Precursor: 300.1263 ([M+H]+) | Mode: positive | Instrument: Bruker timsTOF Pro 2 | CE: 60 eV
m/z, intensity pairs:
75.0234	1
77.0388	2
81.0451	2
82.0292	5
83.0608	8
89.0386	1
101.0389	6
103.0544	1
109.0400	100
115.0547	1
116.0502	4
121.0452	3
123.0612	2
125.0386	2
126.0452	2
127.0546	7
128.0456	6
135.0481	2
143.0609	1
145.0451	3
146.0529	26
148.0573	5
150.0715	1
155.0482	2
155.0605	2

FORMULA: C15H14FN5O
SMILES: Cc1ccc(F)c(-c2cc(NC(=O)c3cnn(C)c3)[nH]n2)c1
